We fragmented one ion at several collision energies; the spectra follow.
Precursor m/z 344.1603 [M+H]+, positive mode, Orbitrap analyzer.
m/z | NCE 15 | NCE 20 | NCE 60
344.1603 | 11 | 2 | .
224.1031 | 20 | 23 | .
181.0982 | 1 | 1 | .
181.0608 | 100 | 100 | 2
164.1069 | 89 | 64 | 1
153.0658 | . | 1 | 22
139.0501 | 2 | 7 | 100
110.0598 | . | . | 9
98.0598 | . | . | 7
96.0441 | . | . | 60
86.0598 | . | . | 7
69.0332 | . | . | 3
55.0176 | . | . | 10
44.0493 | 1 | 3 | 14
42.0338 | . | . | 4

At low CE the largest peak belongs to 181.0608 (C8H9N2O3+); by high CE, 139.0501 (C6H7N2O2+) is largest.
Formula	C18H21N3O4
Smiles	Cc1[nH]c(=O)[nH]c(=O)c1CCC(=O)N1CCOCC1c1ccccc1
Name	6-methyl-5-[3-oxo-3-(3-phenylmorpholin-4-yl)propyl]-1,2,3,4-tetrahydropyrimidine-2,4-dione
